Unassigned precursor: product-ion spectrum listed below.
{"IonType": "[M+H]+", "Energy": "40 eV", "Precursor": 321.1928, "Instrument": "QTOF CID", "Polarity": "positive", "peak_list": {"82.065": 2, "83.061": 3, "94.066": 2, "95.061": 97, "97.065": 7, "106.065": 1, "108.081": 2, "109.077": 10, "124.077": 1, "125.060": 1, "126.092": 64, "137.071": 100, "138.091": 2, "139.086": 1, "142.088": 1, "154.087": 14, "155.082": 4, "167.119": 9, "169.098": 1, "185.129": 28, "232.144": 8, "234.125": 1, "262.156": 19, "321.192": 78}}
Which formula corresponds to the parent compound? C16H24N4O3
Give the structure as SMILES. c1ncc(CCC(=O)N2CC3COCCC3(C(=O)NC)C2)n1C
